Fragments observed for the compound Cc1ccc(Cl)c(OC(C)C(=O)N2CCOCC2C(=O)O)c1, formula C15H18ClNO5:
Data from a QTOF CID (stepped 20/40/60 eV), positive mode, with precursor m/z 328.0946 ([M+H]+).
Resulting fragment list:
# Product m/z	rel. int. [%]	Annotation
86.061	26	C4H8NO+
105.070	19	C8H9+
112.076	6	C6H10NO+
125.016	23	C7H6Cl+
132.066	26	C5H10NO3+
134.073	8
141.047	12	C8H10Cl+
158.082	13	C7H12NO3+
169.042	100	C9H10ClO+
186.076	7	C8H12NO4+
282.089	18	C14H17ClNO3+
328.095	16	C15H19ClNO5+
CCS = 170.7
